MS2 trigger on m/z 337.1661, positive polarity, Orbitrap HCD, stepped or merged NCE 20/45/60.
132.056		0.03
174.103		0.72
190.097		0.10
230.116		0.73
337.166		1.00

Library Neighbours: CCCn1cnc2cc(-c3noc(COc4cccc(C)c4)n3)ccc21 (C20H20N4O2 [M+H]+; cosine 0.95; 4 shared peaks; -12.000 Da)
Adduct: [M+H]+
Candidate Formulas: C19H20N4O2 (+0.6 ppm), C19H28OS2 (+2.0 ppm), C13H26Cl2N6 (-2.3 ppm), C14H21ClN8 (+3.1 ppm); 23 CHNOPSFCl formulas within 5 ppm
Formula: C19H20N4O2
Groups: benzene ring, pyridine, pyrrolidine
Name: 4-{5-[(3-METHYLPHENOXY)METHYL]-1,2,4-OXADIAZOL-3-YL}-2-(PYRROLIDIN-1-YL)PYRIDINE
Smiles: Cc1cccc(OCc2nc(-c3ccnc(N4CCCC4)c3)no2)c1
